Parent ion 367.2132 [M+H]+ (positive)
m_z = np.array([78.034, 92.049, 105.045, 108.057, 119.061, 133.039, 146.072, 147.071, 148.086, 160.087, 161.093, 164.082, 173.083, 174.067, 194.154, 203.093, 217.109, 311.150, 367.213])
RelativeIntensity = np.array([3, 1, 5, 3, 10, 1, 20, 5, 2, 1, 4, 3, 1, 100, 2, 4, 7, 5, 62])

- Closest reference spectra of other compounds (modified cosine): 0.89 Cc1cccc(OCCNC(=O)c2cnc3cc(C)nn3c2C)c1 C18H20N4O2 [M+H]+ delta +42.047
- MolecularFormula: C21H26N4O2
- Assign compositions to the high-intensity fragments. 311.150 C17H19N4O2+, 217.109 C11H13N4O+, 203.093 C10H11N4O+, 174.067 C9H8N3O+, 146.072 C8H8N3+
- In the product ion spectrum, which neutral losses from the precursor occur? C4H8 (butene) to 311.150
- Best-matching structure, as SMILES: Cc1cc2ncc(C(=O)NCCOc3ccc(C(C)(C)C)cc3)c(C)n2n1
- Known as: N-[2-(4-tert-butylphenoxy)ethyl]-2,7-dimethylpyrazolo[1,5-a]pyrimidine-6-carboxamide
- Instrument: Bruker timsTOF Pro 2
- Which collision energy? stepped 20/40/60 eV
- CCS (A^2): 189.2
